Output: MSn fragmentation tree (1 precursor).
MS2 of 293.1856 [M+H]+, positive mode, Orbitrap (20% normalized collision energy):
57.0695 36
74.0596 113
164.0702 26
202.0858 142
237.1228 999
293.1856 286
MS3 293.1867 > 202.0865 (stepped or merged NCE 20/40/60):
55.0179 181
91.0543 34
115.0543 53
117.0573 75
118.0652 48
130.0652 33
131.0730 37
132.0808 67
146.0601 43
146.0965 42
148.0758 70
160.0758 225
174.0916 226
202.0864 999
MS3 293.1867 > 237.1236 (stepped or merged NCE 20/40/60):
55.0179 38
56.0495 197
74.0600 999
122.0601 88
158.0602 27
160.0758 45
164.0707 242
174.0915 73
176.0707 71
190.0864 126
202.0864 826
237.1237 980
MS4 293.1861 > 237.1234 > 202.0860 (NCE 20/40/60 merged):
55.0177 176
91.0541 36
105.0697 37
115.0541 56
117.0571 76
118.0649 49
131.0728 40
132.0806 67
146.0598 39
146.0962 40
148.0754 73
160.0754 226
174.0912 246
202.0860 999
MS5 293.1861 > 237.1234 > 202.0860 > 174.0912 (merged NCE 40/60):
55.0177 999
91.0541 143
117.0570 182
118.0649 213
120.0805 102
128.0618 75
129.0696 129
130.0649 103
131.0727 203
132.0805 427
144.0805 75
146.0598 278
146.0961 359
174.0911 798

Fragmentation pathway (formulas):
C16H25N2O3+ -(C4H13NO)-> C12H12NO2+
C16H25N2O3+ -(C4H8)-> C12H17N2O3+ -(H5NO)-> C12H12NO2+ -(CO)-> C11H12NO+
{"formula": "C16H24N2O3", "smiles": "CC(C)(C)NCC(O)COc1cccc2c1CCC(=O)N2", "name": "Carteolol"}
